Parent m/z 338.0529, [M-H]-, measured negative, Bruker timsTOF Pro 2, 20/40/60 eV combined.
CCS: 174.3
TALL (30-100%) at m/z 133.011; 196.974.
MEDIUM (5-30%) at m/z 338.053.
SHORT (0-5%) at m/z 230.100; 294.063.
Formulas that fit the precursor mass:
C15H17NO4S2 (+0.8 ppm), C12H18FNO5S2 (-2.6 ppm), C10H9F4N5O4 (+3.3 ppm), C15H14FNO5S (+7.4 ppm); 94 CHNOPSFCl formulas within 10 ppm
Anyone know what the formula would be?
C15H17NO4S2
Structure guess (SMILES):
CC1CCCN(S(=O)(=O)c2csc3ccccc23)C1C(=O)O
